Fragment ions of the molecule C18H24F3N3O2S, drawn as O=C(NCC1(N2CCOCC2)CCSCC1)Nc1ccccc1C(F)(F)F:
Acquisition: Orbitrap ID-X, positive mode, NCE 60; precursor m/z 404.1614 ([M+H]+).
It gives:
**High (> 30 %)** 79.054; 88.075; 113.042
**Mid (5–30 %)** 85.010; 102.037; 130.068; 142.046
**Low (≤ 5 %)** 67.054; 70.065; 96.080; 162.053
